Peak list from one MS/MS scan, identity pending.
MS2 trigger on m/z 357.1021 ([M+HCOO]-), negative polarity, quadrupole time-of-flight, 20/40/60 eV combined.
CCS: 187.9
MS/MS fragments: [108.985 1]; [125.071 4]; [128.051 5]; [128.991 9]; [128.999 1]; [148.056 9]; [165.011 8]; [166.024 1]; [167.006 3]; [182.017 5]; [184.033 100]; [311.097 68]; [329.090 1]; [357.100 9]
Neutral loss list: CH2O2 (formic acid from the adduct) to 311.097
Determine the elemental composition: C15H18ClFN2O2
Suggested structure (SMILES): O=C(NC1CCOCC1)NC1CC1c1ccc(Cl)c(F)c1
